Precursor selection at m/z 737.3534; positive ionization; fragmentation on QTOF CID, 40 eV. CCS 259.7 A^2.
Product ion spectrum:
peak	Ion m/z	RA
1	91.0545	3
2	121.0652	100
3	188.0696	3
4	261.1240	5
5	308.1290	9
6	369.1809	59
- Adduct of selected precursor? [2M+H]+
- Formula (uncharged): C21H24N2O4
- Inferred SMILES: COc1ccccc1CN(CCO)C(=O)c1ccc2c(c1)NC(=O)C2(C)C
